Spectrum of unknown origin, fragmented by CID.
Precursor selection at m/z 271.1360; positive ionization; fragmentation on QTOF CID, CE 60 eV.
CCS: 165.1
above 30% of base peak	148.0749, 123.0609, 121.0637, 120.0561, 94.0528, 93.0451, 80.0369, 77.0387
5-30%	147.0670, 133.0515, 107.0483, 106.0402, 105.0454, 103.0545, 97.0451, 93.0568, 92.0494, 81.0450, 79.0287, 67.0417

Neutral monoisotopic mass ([M+H]+): 271.1360 - 1.0073 = 270.1287 Da
Searched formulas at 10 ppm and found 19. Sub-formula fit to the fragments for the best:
C12H16F2N4O -1.8 ppm, 97%
C15H15FN4 +2.4 ppm, 97%
C14H20ClFN2 -4.4 ppm, 47%
C7H19FN6O2S +4.8 ppm, 32%
C10H18N6OS +9.0 ppm, 89%
Coverage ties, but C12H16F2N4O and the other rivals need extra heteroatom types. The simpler C15H15FN4 is right (+2.4 ppm; RDBE 10).
With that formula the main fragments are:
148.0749 C7H8N4+, loss of C8H8F
123.0609 C8H8F+, loss of C7H8N4
120.0561 C6H6N3+, loss of C9H10FN
103.0545 C8H7+, loss of C7H9FN4
77.0387 C6H5+, loss of C9H11FN4; phenyl
Our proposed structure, C(Nc1cnc2n[nH]c(C)c2c1)c1cc(C)ccc1F, matches the formula C15H15FN4.
